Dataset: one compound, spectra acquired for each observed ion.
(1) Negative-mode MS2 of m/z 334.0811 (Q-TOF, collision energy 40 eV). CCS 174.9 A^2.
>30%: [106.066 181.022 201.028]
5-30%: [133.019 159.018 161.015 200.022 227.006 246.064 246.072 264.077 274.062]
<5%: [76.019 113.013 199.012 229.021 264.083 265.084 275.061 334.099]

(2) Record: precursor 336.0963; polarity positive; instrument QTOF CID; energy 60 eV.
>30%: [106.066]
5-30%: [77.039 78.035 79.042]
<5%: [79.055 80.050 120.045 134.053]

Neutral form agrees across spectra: 335.0884 from 334.0811 as [M-H]-; 335.0890 from 336.0963 as [M+H]+.
FORMULA: C16H12F3N3O2
FRAGMENTS: from the [M-H]- precursor, 227.006 C9H2F3N2O2-, 201.028 C8H4F3N2O-, 181.022 C8H3F2N2O-, 161.015 C8H2FN2O-, 106.066 C7H8N-
SMILES: CC(C(=O)Nc1cccc2oc(C(F)(F)F)nc12)c1cccnc1
